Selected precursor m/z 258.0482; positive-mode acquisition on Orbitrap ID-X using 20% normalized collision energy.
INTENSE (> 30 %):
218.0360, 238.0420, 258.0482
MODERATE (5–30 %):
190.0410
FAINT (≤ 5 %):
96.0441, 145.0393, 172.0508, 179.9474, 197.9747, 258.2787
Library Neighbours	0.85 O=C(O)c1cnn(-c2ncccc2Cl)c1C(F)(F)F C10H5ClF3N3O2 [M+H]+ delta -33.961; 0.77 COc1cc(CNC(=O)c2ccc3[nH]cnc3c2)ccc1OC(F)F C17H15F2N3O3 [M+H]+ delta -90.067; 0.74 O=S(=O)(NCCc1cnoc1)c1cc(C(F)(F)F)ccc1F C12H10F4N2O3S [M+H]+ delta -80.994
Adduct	[M+H]+
Formula	C10H6F3N3O2
Precursor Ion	C10H7F3N3O2+
Fragments	238.0420 C10H6F2N3O2+; 218.0360 C10H5FN3O2+; 190.0410 C9H5FN3O+
Groups	carboxylic acid; pyridine; pyrazole; trifluoromethyl
Smiles	O=C(O)c1cnn(-c2ccccn2)c1C(F)(F)F
Name	1-(pyridin-2-yl)-5-(trifluoromethyl)-1H-pyrazole-4-carboxylic acid
